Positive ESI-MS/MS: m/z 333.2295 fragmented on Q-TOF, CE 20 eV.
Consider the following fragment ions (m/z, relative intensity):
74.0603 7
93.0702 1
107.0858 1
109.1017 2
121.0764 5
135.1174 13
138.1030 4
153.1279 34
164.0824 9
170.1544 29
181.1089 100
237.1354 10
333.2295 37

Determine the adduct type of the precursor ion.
[M+H]+
Molecular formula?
C18H28N4O2
Ion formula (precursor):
C18H29N4O2+
Assigned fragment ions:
237.1354 C11H17N4O2+; 181.1089 C8H13N4O+; 170.1544 C10H20NO+; 164.0824 C8H10N3O+; 153.1279 C10H17O+; 135.1174 C10H15+; 121.0764 C7H9N2+; 74.0603 C3H8NO+
Structure, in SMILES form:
O=C(NC1CCc2[nH]ncc2C1)NC1CCOC2(CCCCC2)C1
Compound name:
1-{1-oxaspiro[5.5]undecan-4-yl}-3-(4,5,6,7-tetrahydro-1H-indazol-5-yl)urea
